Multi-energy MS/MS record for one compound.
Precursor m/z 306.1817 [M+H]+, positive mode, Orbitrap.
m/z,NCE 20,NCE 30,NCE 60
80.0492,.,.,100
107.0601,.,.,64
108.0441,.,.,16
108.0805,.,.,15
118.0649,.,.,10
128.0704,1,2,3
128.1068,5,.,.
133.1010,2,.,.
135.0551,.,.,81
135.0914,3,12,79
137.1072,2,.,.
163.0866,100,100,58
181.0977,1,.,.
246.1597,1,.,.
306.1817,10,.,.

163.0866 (C9H11N2O+) rules the low-energy spectrum, and 80.0492 (C5H6N+) rules the high-energy one.
Major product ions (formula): 163.0866 C9H11N2O+, 135.0914 C8H11N2+, 135.0551 C7H7N2O+, 108.0805 C7H10N+, 108.0441 C6H6NO+, 107.0601 C6H7N2+, 80.0492 C5H6N+. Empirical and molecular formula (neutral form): C16H23N3O3. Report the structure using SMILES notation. CCn1cc(C(=O)N2CCCCC2CC(=O)O)c(C2CC2)n1.
